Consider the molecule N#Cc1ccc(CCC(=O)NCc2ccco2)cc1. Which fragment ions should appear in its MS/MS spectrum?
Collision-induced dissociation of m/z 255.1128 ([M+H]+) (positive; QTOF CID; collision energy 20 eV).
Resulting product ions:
major	81.034 [C5H5O+]
moderate	98.058 [C5H8NO+] 175.085 [C10H11N2O+]
minor	174.078 [C10H10N2O+]
